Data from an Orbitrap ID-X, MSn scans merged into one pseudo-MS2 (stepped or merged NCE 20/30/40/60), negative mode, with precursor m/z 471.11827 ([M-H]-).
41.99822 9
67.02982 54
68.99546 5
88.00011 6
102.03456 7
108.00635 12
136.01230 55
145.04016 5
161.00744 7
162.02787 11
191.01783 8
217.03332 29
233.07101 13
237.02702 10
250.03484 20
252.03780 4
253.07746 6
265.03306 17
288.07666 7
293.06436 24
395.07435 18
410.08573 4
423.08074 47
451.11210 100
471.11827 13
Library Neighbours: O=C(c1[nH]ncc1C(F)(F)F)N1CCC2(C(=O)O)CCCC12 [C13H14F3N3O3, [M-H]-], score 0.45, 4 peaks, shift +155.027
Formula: C22H16F4N6O2
Fragments: 451.11210 C22H14F3N6O2-, 423.08074 C20H10F3N6O2-, 136.01230 C3HF3N3-
Smiles: O=C(c1cc(Cc2n[nH]c(=O)c3ccccc23)ccc1F)N1CCn2nc(C(F)(F)F)nc2C1
Name: Fluzoparib
